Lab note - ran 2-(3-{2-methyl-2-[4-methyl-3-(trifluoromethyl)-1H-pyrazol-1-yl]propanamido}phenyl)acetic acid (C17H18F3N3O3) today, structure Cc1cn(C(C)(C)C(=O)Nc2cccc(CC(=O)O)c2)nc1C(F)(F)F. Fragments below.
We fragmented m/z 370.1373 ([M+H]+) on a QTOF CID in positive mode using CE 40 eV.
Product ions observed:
> 30 %: 192.102 [C11H14NO2+], 191.080 [C8H10F3N2+] | 5–30 %: 174.092 [C11H12NO+], 151.048 [C5H6F3N2+], 148.112 [C10H14N+], 146.097 [C10H12N+], 131.074, 131.042 [C5H5F2N2+]
CCS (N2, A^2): 188.4
